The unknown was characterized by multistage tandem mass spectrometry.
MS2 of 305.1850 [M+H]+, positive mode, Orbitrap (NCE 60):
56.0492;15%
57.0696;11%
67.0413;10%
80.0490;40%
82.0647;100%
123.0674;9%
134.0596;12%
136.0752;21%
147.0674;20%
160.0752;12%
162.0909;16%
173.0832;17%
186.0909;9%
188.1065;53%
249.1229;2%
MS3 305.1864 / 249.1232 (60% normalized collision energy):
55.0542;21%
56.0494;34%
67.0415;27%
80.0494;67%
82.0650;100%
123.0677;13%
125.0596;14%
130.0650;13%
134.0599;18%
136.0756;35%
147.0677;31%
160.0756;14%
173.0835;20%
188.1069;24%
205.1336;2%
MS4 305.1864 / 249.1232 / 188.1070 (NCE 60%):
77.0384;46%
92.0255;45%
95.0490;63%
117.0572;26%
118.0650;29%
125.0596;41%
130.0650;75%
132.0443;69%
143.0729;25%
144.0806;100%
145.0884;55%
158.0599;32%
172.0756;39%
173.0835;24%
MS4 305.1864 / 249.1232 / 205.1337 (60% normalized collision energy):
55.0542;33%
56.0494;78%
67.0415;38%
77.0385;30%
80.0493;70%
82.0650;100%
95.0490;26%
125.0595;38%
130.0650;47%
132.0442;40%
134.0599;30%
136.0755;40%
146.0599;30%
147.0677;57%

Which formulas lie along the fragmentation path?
C17H25N2O3+, minus C4H8 gives C13H17N2O3+, minus CH3NO2 gives C12H14NO+
C17H25N2O3+, minus C4H8 gives C13H17N2O3+, minus CO2 gives C12H17N2O+
1. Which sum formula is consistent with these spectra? C17H24N2O3
2. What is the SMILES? c1cc(OC)cc(N2CC3CC2CN3C(=O)OC(C)(C)C)c1
